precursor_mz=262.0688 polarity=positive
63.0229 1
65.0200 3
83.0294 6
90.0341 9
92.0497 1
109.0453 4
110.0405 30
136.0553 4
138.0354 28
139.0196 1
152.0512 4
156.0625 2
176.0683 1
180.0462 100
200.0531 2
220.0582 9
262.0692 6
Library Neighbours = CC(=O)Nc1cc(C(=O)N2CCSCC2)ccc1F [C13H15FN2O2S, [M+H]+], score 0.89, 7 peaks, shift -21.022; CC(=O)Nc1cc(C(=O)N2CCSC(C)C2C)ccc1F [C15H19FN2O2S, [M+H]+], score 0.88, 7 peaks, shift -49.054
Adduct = [M+H]+
Neutral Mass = 261.0613
Candidate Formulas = C11H10F3NO3 (+0.9 ppm), C8H11F4NO4 (-3.4 ppm), C6H11ClF3N5O (+4.2 ppm), C8H12ClN5O3 (-5.1 ppm), C6H13F2N3O4S (+7.8 ppm); 27 CHNOPSFCl formulas within 10 ppm
Formula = C11H10F3NO3
Fragments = 220.0582 C9H9F3NO2+, 138.0354 C7H5FNO+, 110.0405 C6H5FN+
Groups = ester, amide, benzene ring, aryl fluoride
Smiles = Fc1ccc(C(=O)OCC(F)F)cc1NC(C)=O
Name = 2,2-difluoroethyl 3-acetamido-4-fluorobenzoate
Instrument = Bruker timsTOF Pro 2
Collision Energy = stepped 20/40/60 eV
Ccs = 158.6
